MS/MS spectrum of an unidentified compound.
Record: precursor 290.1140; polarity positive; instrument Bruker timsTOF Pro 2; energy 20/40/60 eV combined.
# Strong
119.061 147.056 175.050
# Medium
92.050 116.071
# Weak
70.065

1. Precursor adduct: [M+H]+
2. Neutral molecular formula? C14H15N3O4
3. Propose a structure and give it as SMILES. c1cccc2c1[nH]c(=O)n2CC(=O)N(CC(=O)O)C1CC1
